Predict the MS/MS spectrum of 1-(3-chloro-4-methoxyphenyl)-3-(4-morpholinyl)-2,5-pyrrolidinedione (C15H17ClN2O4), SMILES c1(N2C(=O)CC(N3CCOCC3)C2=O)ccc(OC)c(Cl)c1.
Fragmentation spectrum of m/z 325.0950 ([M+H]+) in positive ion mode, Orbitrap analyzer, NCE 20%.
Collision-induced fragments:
Low:
114.0909; 140.0702; 283.0847
Mid:
297.1004
High:
325.0951
